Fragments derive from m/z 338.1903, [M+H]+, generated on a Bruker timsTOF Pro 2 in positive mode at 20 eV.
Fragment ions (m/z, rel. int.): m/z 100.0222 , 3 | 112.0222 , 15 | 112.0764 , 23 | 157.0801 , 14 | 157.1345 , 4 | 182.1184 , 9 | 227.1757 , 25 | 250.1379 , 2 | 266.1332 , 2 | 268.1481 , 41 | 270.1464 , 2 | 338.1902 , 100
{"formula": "C17H27N3O2S", "smiles": "CCN(CCc1nccs1)C(=O)C1CCN(C(=O)C(C)C)CC1"}
